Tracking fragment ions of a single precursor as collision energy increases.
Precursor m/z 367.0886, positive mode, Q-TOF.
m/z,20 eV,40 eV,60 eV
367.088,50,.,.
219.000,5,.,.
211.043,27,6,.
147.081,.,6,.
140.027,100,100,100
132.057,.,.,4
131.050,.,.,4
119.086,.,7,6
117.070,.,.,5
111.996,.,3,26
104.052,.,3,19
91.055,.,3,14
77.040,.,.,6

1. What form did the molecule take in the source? [M+H]+
2. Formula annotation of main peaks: 211.043 C10H11O3S+, 140.027 C7H7ClN+, 111.996 C5H3ClN+, 91.055 C7H7+
3. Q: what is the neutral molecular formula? C17H19ClN2O3S
4. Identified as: N-[(1S)-1-(5-chloropyridin-2-yl)ethyl]-2,2-dimethyl-2,3-dihydro-1-benzofuran-7-sulfonamide
5. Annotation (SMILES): c1cc(Cl)cnc1C(C)NS(=O)(=O)c1cccc2c1OC(C)(C)C2
